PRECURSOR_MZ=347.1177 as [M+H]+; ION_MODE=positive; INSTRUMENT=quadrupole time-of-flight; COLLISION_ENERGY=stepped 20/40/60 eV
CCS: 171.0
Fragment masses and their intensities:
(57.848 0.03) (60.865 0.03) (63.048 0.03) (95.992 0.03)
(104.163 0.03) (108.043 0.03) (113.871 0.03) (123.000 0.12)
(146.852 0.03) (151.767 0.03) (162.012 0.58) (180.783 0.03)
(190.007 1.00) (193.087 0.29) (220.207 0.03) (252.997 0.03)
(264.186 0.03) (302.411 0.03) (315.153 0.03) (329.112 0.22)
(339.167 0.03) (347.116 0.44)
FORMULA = C16H18N4O3S
NAME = 3-{1-[2-(pyrimidin-2-yl)-1,3-thiazole-4-carbonyl]piperidin-3-yl}propanoic acid
SMILES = O=C(O)CCC1CCCN(C(=O)c2csc(-c3ncccn3)n2)C1
